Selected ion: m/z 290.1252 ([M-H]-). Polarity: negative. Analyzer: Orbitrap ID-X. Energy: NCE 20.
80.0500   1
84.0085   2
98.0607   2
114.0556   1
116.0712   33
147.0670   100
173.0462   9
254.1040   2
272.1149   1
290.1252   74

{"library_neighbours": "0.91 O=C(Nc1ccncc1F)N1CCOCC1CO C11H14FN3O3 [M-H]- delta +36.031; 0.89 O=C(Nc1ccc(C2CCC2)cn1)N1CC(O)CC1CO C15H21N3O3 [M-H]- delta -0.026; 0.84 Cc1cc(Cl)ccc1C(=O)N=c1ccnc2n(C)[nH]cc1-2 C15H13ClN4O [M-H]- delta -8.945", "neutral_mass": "291.1331", "candidate_formulas": "C10H21ClF3N3O (-0.2 ppm), C13H17N5O3 (-2.3 ppm), C13H20ClF2N3 (+3.8 ppm); 9 CHNOPSFCl formulas within 5 ppm", "formula": "C13H17N5O3", "fragments": "173.0462 C8H5N4O-; 147.0670 C7H7N4-; 116.0712 C5H10NO2-", "smiles": "Cc1nc2ccc(NC(=O)N3CC(O)CC3CO)cn2n1", "name": "(2S,4S)-4-hydroxy-2-(hydroxymethyl)-N-{2-methyl-[1,2,4]triazolo[1,5-a]pyridin-6-yl}pyrrolidine-1-carboxamide"}
